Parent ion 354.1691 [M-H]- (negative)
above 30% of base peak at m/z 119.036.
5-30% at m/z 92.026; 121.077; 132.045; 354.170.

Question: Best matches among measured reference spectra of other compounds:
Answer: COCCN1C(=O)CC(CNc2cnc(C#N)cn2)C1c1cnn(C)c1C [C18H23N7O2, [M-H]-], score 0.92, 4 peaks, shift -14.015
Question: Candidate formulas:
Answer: C17H21N7O2 (+2.0 ppm), C15H31FNO3PS (+4.9 ppm), C16H28F3NO2S (-8.2 ppm), C18H26FNO5 (-8.8 ppm), C17H26FN3O2S (+9.6 ppm); 46 CHNOPSFCl formulas within 10 ppm
Question: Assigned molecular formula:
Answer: C17H21N7O2
Question: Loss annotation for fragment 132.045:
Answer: C9H14N6O
Question: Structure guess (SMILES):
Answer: COCCN1C(=O)CC(CNc2cnc(C#N)cn2)C1c1cnn(C)c1
Question: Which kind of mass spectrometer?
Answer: Bruker timsTOF Pro 2
Question: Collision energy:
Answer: 40 eV
Question: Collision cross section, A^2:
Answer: 186.0
